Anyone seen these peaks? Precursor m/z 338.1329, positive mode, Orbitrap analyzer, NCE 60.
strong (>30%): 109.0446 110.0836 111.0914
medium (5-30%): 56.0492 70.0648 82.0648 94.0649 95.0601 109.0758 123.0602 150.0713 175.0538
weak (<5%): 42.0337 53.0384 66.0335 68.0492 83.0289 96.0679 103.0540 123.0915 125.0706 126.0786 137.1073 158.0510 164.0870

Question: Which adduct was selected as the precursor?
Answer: [M+H]+
Question: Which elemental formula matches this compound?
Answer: C16H20FN3O2S
Question: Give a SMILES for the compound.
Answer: Cc1nn(C)c(C)c1S(=O)(=O)N(Cc1ccccc1F)C1CC1
